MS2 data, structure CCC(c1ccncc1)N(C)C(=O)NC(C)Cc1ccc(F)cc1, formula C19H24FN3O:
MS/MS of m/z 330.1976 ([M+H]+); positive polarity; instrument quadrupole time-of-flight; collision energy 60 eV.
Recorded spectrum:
>30%: [80.050 / 106.066 [C7H8N+] / 107.061 / 108.081 [C7H10N+]]
5-30%: [93.058 [C6H7N+] / 109.046 [C7H6F+] / 121.076 [C7H9N2+] / 149.108 [C9H13N2+]]
CCS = 174.3
